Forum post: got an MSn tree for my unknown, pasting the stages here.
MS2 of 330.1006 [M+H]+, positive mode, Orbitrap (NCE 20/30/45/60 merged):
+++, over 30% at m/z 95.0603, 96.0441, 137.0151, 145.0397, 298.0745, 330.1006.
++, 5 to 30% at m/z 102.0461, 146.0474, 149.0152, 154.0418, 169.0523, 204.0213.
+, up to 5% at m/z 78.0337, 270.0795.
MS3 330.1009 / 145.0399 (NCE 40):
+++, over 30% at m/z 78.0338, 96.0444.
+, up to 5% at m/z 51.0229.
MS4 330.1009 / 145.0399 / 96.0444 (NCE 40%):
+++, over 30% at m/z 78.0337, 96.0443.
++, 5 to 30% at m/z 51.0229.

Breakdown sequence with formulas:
C17H17ClN3O2+, minus C9H12ClNO gives C8H5N2O+
1. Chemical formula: C17H16ClN3O2
2. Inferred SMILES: COC(CNc1cc(=O)n2ccccc2n1)c1ccccc1Cl
